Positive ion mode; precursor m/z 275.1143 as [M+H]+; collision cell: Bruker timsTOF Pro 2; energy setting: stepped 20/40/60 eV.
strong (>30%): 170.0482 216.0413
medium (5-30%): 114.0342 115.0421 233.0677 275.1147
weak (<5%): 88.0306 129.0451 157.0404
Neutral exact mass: 274.1066. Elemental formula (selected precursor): C13H15N4O3+. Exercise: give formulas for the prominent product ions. 233.0677 C10H9N4O3+, 216.0413 C10H6N3O3+, 170.0482 C10H6N2O+, 157.0404 C9H5N2O+. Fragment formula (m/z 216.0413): C10H6N3O3+. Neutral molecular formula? C13H14N4O3. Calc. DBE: 9. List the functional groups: amide; nitro; benzene ring; pyrazole. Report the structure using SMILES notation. CC(C)NC(=O)c1ccn(-c2ccc([N+](=O)[O-])cc2)n1.
